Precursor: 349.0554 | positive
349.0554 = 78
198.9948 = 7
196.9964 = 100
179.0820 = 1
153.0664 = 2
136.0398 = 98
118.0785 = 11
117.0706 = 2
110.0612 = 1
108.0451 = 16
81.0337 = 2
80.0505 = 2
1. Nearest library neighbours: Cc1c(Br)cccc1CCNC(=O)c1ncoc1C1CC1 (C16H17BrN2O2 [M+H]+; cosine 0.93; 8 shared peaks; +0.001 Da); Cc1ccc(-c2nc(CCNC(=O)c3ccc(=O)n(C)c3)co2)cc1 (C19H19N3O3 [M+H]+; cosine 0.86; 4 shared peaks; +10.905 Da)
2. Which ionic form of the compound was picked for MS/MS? [M+H]+
3. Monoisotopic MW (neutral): 348.0473
4. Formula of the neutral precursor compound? C16H17BrN2O2
5. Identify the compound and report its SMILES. Cc1c(Br)cccc1CCNC(=O)c1ocnc1C1CC1
6. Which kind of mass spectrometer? Bruker timsTOF Pro 2
7. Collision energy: 20 eV
8. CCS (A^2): 168.3
